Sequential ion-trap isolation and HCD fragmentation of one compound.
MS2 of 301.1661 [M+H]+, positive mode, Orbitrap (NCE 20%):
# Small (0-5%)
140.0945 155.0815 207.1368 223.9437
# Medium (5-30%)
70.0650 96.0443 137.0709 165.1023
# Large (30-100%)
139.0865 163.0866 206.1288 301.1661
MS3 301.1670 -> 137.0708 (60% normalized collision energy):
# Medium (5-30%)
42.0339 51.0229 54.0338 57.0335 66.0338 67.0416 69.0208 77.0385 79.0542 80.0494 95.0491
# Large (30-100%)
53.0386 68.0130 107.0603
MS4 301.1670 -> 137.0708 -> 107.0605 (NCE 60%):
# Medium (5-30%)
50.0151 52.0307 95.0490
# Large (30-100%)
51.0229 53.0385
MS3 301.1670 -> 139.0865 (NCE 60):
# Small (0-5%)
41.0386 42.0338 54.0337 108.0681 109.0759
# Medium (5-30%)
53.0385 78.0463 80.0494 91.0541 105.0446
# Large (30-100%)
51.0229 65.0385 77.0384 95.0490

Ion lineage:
C16H21N4O2+ -(C9H12N2O)-> C7H9N2O+ -(CH2O)-> C6H7N2+
C16H21N4O2+ -(C9H10N2O)-> C7H11N2O+
Q: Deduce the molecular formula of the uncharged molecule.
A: C16H20N4O2
Q: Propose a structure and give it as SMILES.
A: c1cncc(OC2CCN(Cc3n[nH]c4c3COCC4)C2)c1
